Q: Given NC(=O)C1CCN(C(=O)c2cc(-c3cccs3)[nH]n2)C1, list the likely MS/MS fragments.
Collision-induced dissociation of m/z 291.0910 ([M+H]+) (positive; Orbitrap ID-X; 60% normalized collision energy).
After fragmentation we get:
70.0649:8[C4H8N+] 84.0025:6[C4H4S+] 86.0598:6[C4H8NO+] 95.0488:9 97.0103:40 98.0597:12[C5H8NO+] 115.0863:6[C5H11N2O+] 121.0103:86 122.0056:34 149.0165:5[C7H5N2S+] 177.0117:11[C8H5N2OS+] 195.0221:100
